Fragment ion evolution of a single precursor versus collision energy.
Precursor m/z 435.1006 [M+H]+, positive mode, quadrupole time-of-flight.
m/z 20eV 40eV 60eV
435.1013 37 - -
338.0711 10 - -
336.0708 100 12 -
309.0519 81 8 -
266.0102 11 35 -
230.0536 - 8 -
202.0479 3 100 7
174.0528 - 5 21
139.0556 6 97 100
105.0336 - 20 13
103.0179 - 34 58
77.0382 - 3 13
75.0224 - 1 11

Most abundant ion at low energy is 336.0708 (C16H15FNO4S+); at high energy it is 139.0556 (C8H8FO+).
1. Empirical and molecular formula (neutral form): C18H18F4N2O4S
2. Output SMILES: COc1ccc(CN(C)S(=O)(=O)c2ccc(C(=O)NCC(F)(F)F)cc2)cc1F
